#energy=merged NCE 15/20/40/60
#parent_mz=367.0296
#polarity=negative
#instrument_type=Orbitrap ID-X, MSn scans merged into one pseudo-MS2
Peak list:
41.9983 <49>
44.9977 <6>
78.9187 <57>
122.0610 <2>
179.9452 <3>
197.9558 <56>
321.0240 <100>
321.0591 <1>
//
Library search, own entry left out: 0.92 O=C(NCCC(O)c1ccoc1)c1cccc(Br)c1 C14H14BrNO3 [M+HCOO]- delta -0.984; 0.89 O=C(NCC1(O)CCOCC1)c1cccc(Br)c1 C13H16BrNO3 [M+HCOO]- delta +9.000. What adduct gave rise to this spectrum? [M+HCOO]-. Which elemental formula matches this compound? C14H15BrN2O2. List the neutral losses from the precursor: CH2O2 (formic acid from the adduct) to 321.0240. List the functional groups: amide; lactam; benzene ring; aryl bromide. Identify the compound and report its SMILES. O=C(NC1CC(=O)N(C2CC2)C1)c1ccc(Br)cc1.
